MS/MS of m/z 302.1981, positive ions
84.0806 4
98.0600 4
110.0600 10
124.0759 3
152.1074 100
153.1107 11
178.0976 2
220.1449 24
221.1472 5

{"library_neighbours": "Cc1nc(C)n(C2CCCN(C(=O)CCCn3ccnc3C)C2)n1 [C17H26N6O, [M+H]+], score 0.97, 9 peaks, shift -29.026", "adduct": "[M+H]+", "candidate_formulas": "C16H23N5O (+1.9 ppm), C16H31NS2 (+3.4 ppm), C10H25F2N5O3 (-5.7 ppm), C15H27NO5 (+6.3 ppm), C13H27N5OS (-9.3 ppm); 10 CHNOPSFCl formulas within 10 ppm", "formula": "C16H23N5O", "precursor_ion": "C16H24N5O+", "fragments": "220.1449 C12H18N3O+, 152.1074 C9H14NO+, 110.0600 C6H8NO+", "diagnostic_ions": "84.0806 = tetrahydropyridinium (piperidine type)", "smiles": "Cc1nccn1CCCC(=O)N1CCCC(n2cccn2)C1", "instrument": "Bruker timsTOF Pro 2", "collision_energy": "40 eV", "ccs": "166.3"}
